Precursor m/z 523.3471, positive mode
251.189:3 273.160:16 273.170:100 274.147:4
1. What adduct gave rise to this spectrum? [2M+Na]+
2. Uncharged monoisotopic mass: 250.1794
3. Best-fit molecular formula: C13H22N4O
4. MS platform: Bruker timsTOF Pro 2
5. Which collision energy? 40 eV
6. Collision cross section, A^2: 233.4
